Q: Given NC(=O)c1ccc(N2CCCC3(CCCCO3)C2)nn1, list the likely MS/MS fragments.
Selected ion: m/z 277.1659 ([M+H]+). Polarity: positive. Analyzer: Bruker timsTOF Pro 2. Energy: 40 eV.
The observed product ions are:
- s, above 30% of base peak: 204.139, 232.134, 260.140 [C14H18N3O2+]
- m, 5-30%: 77.039 [C6H5+], 79.055 [C6H7+], 81.071 [C6H9+], 91.055 [C7H7+], 93.071 [C7H9+], 94.067 [C6H8N+], 96.082 [C6H10N+], 130.067, 132.082, 136.113 [C9H14N+], 144.082, 151.062 [C6H7N4O+], 154.123 [C9H16NO+], 191.093 [C9H11N4O+], 217.109 [C11H13N4O+]
